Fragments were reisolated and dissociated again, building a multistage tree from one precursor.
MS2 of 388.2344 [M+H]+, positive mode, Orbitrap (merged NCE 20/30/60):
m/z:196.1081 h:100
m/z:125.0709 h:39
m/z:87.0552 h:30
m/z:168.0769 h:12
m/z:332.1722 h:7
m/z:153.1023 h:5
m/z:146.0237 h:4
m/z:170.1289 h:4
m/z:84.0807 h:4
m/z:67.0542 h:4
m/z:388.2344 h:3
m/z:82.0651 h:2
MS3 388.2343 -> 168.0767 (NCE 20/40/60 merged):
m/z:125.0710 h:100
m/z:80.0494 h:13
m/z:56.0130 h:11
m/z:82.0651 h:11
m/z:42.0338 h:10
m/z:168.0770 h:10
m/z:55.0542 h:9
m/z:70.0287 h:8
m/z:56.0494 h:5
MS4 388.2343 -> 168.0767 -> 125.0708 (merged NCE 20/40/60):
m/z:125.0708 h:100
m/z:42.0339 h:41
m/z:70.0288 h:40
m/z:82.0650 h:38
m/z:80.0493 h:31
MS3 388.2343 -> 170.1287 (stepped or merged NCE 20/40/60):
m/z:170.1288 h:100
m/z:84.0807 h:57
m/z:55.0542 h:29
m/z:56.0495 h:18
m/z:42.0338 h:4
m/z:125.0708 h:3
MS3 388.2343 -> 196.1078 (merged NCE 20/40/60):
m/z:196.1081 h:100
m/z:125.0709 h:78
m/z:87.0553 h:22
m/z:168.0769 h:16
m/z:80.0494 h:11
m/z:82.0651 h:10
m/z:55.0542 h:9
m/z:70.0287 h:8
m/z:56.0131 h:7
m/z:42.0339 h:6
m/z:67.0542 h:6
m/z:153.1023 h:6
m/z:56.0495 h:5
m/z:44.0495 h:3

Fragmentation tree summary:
C20H30N5O3+ -(C13H20N2O)-> C7H10N3O2+ -(CHNO)-> C6H9N2O+
C20H30N5O3+ -(C12H14N2O2)-> C8H16N3O+
C20H30N5O3+ -(C11H16N2O)-> C9H14N3O2+
- Chemical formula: C20H29N5O3
- Assigned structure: CC(C)(C)NC(=O)c1cccc(NC(=O)N2CCC(N3CCNC3=O)CC2)c1
